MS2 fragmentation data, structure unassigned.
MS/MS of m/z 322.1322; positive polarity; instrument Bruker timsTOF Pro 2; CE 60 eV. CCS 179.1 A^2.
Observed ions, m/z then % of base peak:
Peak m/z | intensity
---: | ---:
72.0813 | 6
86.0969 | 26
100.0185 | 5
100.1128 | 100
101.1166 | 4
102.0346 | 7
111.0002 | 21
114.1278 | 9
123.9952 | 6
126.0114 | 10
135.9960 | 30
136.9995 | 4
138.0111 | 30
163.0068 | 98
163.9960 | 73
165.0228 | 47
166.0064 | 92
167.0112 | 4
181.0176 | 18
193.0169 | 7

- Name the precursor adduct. [M+H]+
- Monoisotopic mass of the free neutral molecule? 321.1244
- Ion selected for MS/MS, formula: C16H21ClN3O2+
- Product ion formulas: 193.0169 C9H6ClN2O+; 181.0176 C8H6ClN2O+; 165.0228 C8H6ClN2+; 163.0068 C8H4ClN2+; 114.1278 C7H16N+; 100.1128 C6H14N+; 86.0969 C5H12N+; 72.0813 C4H10N+
- The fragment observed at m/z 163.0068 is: C8H4ClN2+
- Precursor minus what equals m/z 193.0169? C7H15NO
- Deduce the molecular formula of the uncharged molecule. C16H20ClN3O2
- Rings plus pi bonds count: 8
- Identify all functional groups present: amide, benzene ring, pyrimidine, aryl chloride
- Tentative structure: CCCN(CCC)C(=O)Cn1cnc2ccc(Cl)cc2c1=O
